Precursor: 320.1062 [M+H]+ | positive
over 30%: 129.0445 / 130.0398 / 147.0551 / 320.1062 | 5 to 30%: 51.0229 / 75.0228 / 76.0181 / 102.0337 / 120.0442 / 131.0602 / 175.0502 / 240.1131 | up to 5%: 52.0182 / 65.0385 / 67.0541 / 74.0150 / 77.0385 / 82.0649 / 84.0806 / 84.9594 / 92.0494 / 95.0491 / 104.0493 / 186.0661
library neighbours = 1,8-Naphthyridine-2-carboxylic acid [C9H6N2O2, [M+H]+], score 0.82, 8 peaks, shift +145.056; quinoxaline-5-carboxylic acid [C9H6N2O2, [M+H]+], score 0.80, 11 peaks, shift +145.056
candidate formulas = C15H17N3O3S (-0.4 ppm), C11H21F3NO2PS (+2.0 ppm), C10H17F4N3O2S (+3.6 ppm), C10H12F3N7O2 (-4.8 ppm); 30 CHNOPSFCl formulas within 5 ppm
formula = C15H17N3O3S
precursor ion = C15H18N3O3S+
smiles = CS(=O)(=O)C1CCN(C(=O)c2cnc3ccccc3n2)CC1
instrument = Orbitrap ID-X, MSn scans merged into one pseudo-MS2
collision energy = stepped or merged NCE 20/40/45/60
